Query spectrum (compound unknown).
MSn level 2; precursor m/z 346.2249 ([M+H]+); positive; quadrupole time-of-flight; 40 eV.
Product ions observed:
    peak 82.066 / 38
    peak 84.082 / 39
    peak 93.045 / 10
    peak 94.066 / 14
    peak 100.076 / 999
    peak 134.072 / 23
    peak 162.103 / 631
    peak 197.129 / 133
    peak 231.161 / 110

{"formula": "C18H27N5O2", "smiles": "O=C(C1CCCN1Cc1nnc(C2CC2)n1C1CC1)N1CCOCC1"}
